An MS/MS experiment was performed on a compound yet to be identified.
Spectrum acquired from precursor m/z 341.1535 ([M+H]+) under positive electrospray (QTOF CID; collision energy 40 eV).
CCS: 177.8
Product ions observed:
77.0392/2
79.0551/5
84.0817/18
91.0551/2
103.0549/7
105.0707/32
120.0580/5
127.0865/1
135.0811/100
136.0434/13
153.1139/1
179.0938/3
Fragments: 179.0938 C10H13NO2+, 136.0434 C4H10NO2S+, 135.0811 C9H11O+, 120.0580 C8H8O+, 105.0707 C8H9+, 103.0549 C8H7+, 84.0817 C5H10N+, 79.0551 C6H7+
Formula: C16H24N2O4S
Rdbe: 6
Smiles: CCN(C(=O)N1CCS(=O)(=O)CC1)C(C)c1cccc(OC)c1
